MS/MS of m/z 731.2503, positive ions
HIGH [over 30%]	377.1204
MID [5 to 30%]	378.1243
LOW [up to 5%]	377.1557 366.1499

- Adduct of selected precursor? [2M+Na]+
- What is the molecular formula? C16H17F3N4O2
- MS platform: Bruker timsTOF Pro 2
- Energy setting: 20/40/60 eV combined
- Collision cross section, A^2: 256.8
